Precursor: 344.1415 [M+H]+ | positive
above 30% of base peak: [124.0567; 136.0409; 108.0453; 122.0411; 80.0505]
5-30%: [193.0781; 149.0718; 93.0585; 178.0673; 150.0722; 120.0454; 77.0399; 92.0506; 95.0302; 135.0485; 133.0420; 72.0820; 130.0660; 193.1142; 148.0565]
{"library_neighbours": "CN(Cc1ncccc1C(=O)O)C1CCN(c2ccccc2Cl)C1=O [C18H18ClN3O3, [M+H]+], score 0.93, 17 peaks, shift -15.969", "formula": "C18H18FN3O3", "smiles": "CN(Cc1ncccc1C(=O)O)C1CCN(c2ccccc2F)C1=O", "name": "2-({[1-(2-fluorophenyl)-2-oxopyrrolidin-3-yl](methyl)amino}methyl)pyridine-3-carboxylic acid", "instrument": "Bruker timsTOF Pro 2", "collision_energy": "60 eV", "ccs": "178.5"}
